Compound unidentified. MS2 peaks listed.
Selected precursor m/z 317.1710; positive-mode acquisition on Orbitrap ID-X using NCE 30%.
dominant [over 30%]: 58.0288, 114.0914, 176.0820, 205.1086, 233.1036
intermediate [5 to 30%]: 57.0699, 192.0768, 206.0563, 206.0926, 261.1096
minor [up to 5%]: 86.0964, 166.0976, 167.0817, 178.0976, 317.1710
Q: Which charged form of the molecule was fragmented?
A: [M+H]+
Q: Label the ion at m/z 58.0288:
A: C2H4NO+
Q: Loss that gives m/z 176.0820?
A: C6H11N3O
Q: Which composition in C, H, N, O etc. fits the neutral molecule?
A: C15H20N6O2
Q: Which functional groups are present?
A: amide, pyridine
Q: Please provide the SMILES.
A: CN(C)C(=O)c1ccnc(NC(=O)c2cn(C(C)(C)C)nn2)c1
